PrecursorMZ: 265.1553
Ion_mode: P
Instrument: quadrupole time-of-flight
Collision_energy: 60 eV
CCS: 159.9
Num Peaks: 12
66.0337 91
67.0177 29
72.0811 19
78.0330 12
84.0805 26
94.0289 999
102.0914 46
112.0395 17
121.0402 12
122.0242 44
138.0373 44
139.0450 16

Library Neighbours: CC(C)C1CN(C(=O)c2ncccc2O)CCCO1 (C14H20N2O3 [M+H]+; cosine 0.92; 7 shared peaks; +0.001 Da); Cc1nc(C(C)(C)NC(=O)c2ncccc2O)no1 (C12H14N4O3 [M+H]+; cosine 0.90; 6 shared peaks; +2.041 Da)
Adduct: [M+H]+
Neutral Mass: 264.1474
Formula: C14H20N2O3
Smiles: CC(C)Oc1cccnc1C(=O)N1CC(C)(CO)C1
